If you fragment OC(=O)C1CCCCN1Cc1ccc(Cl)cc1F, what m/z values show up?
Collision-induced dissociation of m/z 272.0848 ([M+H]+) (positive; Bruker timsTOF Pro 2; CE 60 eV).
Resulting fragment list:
MAJOR (> 30 %): 143.007 [C7H5ClF+] / 107.030 [C7H4F+]
MODERATE (5–30 %): 116.991 / 108.038 [C7H5F+] / 83.030
